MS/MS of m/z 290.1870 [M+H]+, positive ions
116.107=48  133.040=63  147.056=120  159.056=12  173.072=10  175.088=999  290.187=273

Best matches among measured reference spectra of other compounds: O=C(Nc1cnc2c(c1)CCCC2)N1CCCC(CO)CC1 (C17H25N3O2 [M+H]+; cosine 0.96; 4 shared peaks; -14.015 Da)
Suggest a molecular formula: C16H23N3O2
Determine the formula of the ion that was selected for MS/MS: C16H24N3O2+
Structure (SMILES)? c12ncc(NC(=O)N3CCC(OCC)C3)cc1CCCC2
Instrument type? Bruker timsTOF Pro 2
Which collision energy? 20/40/60 eV combined
CCS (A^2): 177.7
